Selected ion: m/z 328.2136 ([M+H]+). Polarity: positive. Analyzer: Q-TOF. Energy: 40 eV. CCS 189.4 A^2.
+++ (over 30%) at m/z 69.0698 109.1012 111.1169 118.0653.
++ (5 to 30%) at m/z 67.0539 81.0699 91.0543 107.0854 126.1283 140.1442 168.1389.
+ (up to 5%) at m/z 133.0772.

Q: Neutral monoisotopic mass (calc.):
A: 327.2059
Q: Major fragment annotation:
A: 118.0653 C8H8N+; 111.1169 C8H15+; 109.1012 C8H13+; 81.0699 C6H9+; 69.0698 C5H9+
Q: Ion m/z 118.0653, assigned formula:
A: C8H8N+
Q: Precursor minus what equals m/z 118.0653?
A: C10H18N4O
Q: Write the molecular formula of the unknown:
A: C18H25N5O
Q: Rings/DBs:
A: 9
Q: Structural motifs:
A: amide; benzene ring
Q: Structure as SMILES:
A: Cc1ccccc1-c1nnn(CC(=O)NC2CCCC(C)C2C)n1
